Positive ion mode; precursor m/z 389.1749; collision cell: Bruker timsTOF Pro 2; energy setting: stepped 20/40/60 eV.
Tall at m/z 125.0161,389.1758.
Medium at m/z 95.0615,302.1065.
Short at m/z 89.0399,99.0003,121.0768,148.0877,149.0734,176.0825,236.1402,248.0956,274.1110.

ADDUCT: [M+H]+
NEUTRAL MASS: 388.1666
PRECURSOR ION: C20H26ClN4O2+
FRAGMENTS: 302.1065 C16H17ClN3O+, 248.0956 C13H15ClN3+, 148.0877 C8H10N3+, 125.0161 C7H6Cl+, 95.0615 C5H7N2+
NEUTRAL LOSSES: C4H9NO (morpholine) to 302.1065
DIAGNOSTIC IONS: 125.0161 = chlorobenzyl
FORMULA: C20H25ClN4O2
RDBE: 10
GROUPS: amide, tertiary amine, benzene ring, morpholine, pyrrolidine, pyrazole, aryl chloride
SMILES: Cn1cc(C2CN(Cc3ccccc3Cl)CC2C(=O)N2CCOCC2)cn1
